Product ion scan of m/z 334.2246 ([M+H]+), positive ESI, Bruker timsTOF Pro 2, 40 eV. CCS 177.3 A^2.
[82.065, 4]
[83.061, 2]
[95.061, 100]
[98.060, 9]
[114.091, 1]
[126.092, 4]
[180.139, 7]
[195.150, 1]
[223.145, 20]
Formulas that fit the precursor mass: C14H28FN5O3 (-0.9 ppm), C17H27N5O2 (+2.5 ppm), C12H27F4N5O (+6.5 ppm); 13 CHNOPSFCl formulas within 10 ppm
Empirical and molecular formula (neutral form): C17H27N5O2
Assign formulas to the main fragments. 223.145 C12H19N2O2+; 180.139 C11H18NO+; 98.060 C5H8NO+; 95.061 C5H7N2+; 82.065 C5H8N+
Annotation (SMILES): Cn1cc(CNC(=O)N2CCC(CC(=O)N3CCCC3)CC2)cn1
